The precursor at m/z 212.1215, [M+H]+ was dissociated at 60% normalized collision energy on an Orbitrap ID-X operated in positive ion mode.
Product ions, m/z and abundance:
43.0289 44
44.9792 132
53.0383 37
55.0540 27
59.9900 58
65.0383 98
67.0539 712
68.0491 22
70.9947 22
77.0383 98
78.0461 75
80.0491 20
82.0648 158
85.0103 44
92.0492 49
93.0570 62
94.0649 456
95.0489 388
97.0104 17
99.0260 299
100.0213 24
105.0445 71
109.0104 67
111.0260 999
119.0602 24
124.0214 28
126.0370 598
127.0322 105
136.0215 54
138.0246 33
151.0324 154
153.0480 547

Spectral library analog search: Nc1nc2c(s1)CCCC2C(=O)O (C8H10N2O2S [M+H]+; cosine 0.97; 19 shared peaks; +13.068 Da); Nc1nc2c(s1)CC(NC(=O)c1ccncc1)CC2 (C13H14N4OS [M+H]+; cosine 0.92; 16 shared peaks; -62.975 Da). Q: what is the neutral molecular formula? C10H17N3S. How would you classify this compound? Amines. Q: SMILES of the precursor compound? CCCNC1CCc2nc(N)sc2C1.
